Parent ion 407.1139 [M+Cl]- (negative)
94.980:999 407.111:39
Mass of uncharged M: 372.1447
Which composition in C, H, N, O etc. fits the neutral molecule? C19H16N8O
Instrument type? Orbitrap ID-X
Energy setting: 15% (normalized)
